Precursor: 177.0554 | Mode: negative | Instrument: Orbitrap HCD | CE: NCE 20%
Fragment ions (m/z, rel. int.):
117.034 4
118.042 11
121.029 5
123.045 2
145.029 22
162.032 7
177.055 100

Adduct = [M-H]-
Candidate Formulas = C8H12F2S (-0.6 ppm), C10H10O3 (-1.8 ppm), C5H11ClN4O (+3.0 ppm)
Formula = C10H10O3
Fragments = 162.032 C9H6O3-; 145.029 C9H5O2-; 118.042 C8H6O-; 117.034 C8H5O-
Class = Cinnamic acids and derivatives / Hydroxycinnamic acids and derivatives
Groups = ester; phenol; methoxy; benzene ring
Name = Methyl 4-hydroxycinnamate
Smiles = COC(=O)C=Cc1ccc(O)cc1
Reported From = Plumeria obtusa, Phellodendron chinense, among others
